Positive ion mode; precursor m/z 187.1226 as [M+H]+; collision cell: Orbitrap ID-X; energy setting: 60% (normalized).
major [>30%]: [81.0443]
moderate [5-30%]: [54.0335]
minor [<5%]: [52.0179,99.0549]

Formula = C12H14N2
Fragments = 81.0443 C4H5N2+
Smiles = Cc1cccc(Cc2cnc[nH]2)c1C
Name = Detomidine
